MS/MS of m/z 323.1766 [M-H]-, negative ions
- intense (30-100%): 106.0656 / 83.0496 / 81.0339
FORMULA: C20H24N2O2
NAME: N,N'-bis(3-methylphenyl)hexanediamide
SMILES: Cc1cccc(NC(=O)CCCCC(=O)Nc2cccc(C)c2)c1
INSTRUMENT: Orbitrap ID-X
COLLISION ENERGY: NCE 60
